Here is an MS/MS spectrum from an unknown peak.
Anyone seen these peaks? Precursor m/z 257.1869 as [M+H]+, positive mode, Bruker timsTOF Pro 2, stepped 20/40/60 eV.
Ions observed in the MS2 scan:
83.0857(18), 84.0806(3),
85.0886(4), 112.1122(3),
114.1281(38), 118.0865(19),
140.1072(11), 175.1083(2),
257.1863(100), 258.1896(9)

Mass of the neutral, [M+H]+ basis: 257.1869 - 1.0073 = 256.1796 Da
Mass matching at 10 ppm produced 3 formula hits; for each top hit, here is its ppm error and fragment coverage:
C13H24N2O3 +3.6 ppm, 91%
C11H21FN6 -6.0 ppm, 61%
C13H24F4 -7.0 ppm, 0%
m/z 118.0865: C5H12NO2+ (C13H24N2O3); unassigned (C11H21FN6).
C13H24N2O3 is favoured by the fragmentation data (+3.6 ppm; RDBE 3).
Given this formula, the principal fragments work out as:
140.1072 C8H14NO+, loss of C5H11NO2
118.0865 C5H12NO2+, loss of C8H13NO
114.1281 C7H16N+, loss of C6H9NO3
85.0886 C5H11N+, loss of C8H14NO3
83.0857 C6H11+, loss of C7H14N2O3
Structure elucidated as CC(N(C)C(=O)NCC1COCCO1)C1(C)CC1; its formula is C13H24N2O3.
